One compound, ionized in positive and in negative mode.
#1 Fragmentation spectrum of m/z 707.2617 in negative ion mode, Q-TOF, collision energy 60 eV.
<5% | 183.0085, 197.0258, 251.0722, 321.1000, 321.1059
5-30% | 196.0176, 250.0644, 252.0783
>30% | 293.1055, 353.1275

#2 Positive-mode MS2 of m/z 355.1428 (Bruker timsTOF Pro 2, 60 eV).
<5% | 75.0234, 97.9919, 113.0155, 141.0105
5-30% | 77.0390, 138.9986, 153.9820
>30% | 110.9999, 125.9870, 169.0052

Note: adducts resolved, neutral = 354.1345 from 707.2617 as [2M-H]-, 354.1355 from 355.1428 as [M+H]+.
{"formula": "C17H23ClN2O4", "fragments": "from the [2M-H]- precursor, 353.1275 C17H22ClN2O4-, 293.1055 C15H18ClN2O2-, 250.0644 C13H13ClNO2-, 196.0176 C9H7ClNO2-", "smiles": "c1(Cl)ccc(C(=O)N2CCCC(N(C)CC(=O)O)CC2)c(OC)c1"}
